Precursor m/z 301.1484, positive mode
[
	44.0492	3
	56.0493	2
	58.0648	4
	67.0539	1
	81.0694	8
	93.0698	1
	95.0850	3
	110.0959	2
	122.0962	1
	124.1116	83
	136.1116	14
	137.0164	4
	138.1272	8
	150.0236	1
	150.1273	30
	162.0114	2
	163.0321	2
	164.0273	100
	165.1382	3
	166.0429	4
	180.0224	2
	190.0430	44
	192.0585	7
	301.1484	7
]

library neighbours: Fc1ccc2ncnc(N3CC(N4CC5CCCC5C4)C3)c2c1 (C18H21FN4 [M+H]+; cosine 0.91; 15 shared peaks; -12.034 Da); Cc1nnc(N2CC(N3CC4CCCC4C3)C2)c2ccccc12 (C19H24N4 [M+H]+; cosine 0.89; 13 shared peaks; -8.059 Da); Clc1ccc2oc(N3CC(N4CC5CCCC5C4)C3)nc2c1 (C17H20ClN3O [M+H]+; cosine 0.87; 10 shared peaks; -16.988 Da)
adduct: [M+H]+
neutral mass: 300.1409
candidate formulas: C17H26Cl2 (-0.1 ppm), C16H20N4S (+0.9 ppm), C13H27ClFO2P (-3.3 ppm), C14H27Cl2FO (-3.9 ppm); 14 CHNOPSFCl formulas within 5 ppm
formula: C16H20N4S
precursor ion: C16H21N4S+
fragments: 190.0430 C9H8N3S+; 164.0273 C7H6N3S+; 124.1116 C8H14N+
groups: tertiary amine; pyridine; pyrrolidine; thiazole
smiles: C1CCC2CN(C3CN(c4nc5cnccc5s4)C3)CC12
instrument: Orbitrap ID-X
collision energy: 45% (normalized)
